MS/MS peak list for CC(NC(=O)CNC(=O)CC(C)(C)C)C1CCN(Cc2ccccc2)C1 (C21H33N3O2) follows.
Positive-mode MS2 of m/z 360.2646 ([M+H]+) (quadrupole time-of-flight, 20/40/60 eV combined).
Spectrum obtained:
360.2655/100 C21H34N3O2+, 262.1918/15 C15H24N3O+, 205.1698/4 C13H21N2+, 188.1437/10 C13H18N+, 120.0810/2 C8H10N+, 99.0801/3 C6H11O+, 96.0810/7 C6H10N+, 91.0545/70 C7H7+
